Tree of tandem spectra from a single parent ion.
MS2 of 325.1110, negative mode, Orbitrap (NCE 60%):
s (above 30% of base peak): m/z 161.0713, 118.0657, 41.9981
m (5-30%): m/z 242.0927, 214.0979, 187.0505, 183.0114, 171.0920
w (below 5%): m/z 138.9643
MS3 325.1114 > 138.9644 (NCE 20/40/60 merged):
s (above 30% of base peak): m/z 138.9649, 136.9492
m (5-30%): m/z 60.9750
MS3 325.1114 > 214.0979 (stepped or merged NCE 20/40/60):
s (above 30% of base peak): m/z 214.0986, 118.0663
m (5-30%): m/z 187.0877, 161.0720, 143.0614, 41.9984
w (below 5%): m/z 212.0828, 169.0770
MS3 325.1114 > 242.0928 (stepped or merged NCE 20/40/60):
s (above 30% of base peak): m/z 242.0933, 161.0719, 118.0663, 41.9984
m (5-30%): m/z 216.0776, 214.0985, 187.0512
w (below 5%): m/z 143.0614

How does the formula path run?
C14H15F2N4O3- -(C2H3F2NO2)-> C12H12N3O-
C14H15F2N4O3- -(CH3F2NO)-> C13H12N3O2-
- Give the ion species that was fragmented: [M-H]-
- Which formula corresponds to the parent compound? C14H16F2N4O3
- Putative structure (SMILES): NC(CC(F)F)C(=O)Nc1ccc(C2CC(=O)NC(=O)N2)cc1
